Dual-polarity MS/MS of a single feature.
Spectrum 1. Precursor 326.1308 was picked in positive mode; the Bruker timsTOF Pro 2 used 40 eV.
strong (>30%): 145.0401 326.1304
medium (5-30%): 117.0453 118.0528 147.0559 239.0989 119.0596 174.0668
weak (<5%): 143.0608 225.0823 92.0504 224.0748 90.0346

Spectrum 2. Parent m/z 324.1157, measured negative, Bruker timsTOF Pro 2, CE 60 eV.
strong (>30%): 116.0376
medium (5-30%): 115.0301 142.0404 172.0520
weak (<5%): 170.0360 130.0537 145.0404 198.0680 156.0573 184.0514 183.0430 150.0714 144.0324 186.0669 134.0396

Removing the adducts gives 325.1235 from 326.1308 as [M+H]+, 325.1230 from 324.1157 as [M-H]-.
Which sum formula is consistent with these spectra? C18H16FN3O2. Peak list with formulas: from the [M-H]- precursor, 172.0520 C9H6N3O-; 170.0360 C9H4N3O-; 142.0404 C8H4N3-; 116.0376 C7H4N2-; 115.0301 C7H3N2-. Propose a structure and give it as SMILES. O=C(c1ccc2[nH]cnc2c1)N1CCOC(c2ccc(F)cc2)C1. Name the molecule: 5-[2-(4-fluorophenyl)morpholine-4-carbonyl]-1H-1,3-benzodiazole.
